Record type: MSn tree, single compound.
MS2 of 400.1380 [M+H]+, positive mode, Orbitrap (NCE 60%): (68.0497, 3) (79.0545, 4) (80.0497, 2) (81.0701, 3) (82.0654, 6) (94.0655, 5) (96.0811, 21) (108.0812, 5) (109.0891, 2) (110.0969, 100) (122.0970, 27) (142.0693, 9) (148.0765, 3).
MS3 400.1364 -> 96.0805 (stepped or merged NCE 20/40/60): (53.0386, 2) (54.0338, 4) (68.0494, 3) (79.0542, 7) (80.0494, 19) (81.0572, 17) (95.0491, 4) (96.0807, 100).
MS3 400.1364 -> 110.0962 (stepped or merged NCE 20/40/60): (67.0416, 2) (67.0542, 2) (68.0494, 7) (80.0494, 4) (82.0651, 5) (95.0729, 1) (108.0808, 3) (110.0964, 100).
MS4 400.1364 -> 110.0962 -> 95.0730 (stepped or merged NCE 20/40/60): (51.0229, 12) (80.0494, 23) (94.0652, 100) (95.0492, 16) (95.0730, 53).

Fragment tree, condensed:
C17H26N3O4S2+ -(C11H16N2O4S2)-> C6H10N+
C17H26N3O4S2+ -(C10H14N2O4S2)-> C7H12N+ -(CH3)-> C6H9N+
1. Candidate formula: C17H25N3O4S2
2. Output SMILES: CCNS(=O)(=O)c1ccc(C(=O)N=S2(=O)CCCC3(CCCN3)C2)cc1
